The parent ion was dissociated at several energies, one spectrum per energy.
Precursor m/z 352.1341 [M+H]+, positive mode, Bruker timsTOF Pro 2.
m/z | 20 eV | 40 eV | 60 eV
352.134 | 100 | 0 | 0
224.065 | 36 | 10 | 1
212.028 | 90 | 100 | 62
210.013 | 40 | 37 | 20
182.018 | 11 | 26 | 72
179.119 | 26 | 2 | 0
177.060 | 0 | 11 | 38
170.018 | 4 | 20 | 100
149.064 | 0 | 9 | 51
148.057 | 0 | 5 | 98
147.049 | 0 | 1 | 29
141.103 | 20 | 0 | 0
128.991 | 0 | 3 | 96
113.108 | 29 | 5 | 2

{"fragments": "141.103 C7H13N2O+, 128.991 C6H3ClF+, 113.108 C6H13N2+", "formula": "C16H19ClFN5O", "smiles": "Cc1c(C(=O)N2CC(C)NC(C)C2)nnn1-c1ccc(F)c(Cl)c1"}
